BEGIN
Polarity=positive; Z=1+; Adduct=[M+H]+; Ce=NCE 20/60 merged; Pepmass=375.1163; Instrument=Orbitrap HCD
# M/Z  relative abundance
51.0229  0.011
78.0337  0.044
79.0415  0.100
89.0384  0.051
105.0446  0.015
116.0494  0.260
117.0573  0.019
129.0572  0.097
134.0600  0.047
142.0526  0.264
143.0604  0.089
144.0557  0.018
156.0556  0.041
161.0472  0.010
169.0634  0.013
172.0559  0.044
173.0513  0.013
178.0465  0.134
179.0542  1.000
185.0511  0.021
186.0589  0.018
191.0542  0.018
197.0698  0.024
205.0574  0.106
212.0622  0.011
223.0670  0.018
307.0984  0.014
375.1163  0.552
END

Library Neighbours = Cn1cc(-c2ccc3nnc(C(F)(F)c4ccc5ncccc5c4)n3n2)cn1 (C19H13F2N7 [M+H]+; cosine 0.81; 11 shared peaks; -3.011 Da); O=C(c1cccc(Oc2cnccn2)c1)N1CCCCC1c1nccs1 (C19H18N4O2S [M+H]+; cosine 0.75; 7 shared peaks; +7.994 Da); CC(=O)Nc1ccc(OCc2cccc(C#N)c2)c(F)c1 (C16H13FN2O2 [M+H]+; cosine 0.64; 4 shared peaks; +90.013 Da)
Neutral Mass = 374.1092
Candidate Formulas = C13H20FN6O2PS (0.0 ppm), C20H12F2N6 (-0.3 ppm), C21H20ClFO3 (+1.4 ppm); 75 CHNOPSFCl formulas within 5 ppm
Formula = C20H12F2N6
Smiles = FC(F)(c1ccc2ncccc2c1)c1nnc2ccc(-c3ccncc3)nn12
